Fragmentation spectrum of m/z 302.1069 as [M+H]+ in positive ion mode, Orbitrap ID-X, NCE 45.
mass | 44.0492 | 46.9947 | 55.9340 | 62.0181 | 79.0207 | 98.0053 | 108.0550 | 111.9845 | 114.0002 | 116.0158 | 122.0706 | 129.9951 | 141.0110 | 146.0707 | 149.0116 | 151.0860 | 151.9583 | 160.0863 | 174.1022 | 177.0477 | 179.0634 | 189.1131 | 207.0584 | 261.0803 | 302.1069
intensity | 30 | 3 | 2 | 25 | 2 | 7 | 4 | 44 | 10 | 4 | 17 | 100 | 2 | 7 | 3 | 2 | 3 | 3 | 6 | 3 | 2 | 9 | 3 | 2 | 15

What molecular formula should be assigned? C14H15N5OS
Suggested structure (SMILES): O=C(c1cscn1)N1CC2CN(c3cnccn3)CC2C1
